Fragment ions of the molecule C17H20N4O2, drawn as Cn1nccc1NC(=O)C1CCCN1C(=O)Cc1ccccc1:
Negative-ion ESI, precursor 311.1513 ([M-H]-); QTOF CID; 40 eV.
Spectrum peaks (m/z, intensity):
* 193.1101 <1000> C9H13N4O-
* 96.0577 <511> C4H6N3-
* 165.0781 <89> C7H9N4O-
* 81.0345 <42> C5H5O-
CCS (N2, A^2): 176.3
